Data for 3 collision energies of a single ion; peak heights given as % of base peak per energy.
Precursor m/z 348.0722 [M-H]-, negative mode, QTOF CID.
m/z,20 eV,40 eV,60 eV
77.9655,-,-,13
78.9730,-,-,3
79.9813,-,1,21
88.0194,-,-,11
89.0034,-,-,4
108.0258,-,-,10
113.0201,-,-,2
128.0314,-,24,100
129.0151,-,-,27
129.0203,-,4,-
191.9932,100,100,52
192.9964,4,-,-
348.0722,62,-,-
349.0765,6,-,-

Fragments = 191.9932 C6H4F2NO2S-; 79.9813 H2NO2S-; 77.9655 NO2S-
Formula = C14H17F2NO5S
Smiles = O=C(O)C(CNS(=O)(=O)c1ccc(F)c(F)c1)C1CCOCC1
